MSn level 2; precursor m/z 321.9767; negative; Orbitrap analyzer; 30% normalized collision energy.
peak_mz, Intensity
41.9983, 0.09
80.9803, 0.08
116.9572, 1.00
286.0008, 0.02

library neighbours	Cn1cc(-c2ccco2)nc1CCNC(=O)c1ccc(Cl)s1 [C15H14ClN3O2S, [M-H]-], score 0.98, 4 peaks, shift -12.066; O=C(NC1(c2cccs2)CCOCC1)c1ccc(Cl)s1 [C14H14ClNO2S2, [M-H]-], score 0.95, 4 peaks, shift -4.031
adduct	[M-H]-
formula	C14H10ClNO2S2
fragments	116.9572 C4H2ClS-, 80.9803 C4HS-, 41.9983 CNO-
rdbe	10
smiles	O=C(NCc1ccc(-c2ccsc2)o1)c1ccc(Cl)s1
